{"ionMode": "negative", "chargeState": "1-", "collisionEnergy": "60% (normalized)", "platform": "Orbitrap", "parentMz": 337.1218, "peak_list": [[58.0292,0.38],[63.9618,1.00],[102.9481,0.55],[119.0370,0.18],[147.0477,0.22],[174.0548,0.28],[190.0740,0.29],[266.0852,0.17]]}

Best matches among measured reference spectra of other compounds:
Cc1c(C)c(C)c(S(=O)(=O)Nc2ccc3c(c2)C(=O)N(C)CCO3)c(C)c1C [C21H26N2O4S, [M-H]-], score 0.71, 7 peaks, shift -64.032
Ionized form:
[M-H]-
Anyone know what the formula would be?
C16H22N2O4S
Structural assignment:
CN1CCOc2ccc(NS(=O)(=O)C3CCCCC3)cc2C1=O
